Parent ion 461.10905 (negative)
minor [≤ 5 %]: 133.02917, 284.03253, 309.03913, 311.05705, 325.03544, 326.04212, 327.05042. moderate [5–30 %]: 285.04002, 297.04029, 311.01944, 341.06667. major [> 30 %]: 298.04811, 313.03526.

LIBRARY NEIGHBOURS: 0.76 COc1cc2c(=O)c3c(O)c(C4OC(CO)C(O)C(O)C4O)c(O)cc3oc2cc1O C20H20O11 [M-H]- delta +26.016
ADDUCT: [M-H]-
FORMULA: C22H22O11
FRAGMENTS: 341.06667 C18H13O7-, 326.04212 C17H10O7-, 313.03526 C16H9O7-, 311.01944 C16H7O7-, 298.04811 C16H10O6-, 297.04029 C16H9O6-, 285.04002 C15H9O6-, 284.03253 C15H8O6-
CLASS: Phenylpropanoids and polyketides > Flavonoids
NP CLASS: Shikimates and Phenylpropanoids > Flavonoids
SMILES: COc1cc2oc(-c3ccc(O)c(O)c3)cc(=O)c2c(O)c1C1OC(CO)C(O)C(O)C1O
NAME: Swertiajaponin
REPORTED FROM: Swertia japonica, Swertia leducii and 5 more
INSTRUMENT: Orbitrap ID-X
COLLISION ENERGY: NCE 60%
